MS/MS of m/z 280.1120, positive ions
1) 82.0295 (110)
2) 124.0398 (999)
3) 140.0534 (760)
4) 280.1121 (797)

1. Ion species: [M+H]+
2. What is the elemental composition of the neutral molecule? C13H17N3O2S
3. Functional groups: amide, thiazole
4. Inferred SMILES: Cc1noc(C)c1C(=O)NCc1nc(C(C)C)cs1
5. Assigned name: 3,5-dimethyl-N-{[4-(propan-2-yl)-1,3-thiazol-2-yl]methyl}-1,2-oxazole-4-carboxamide
6. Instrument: Bruker timsTOF Pro 2
7. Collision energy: 20 eV
8. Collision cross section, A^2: 166.3
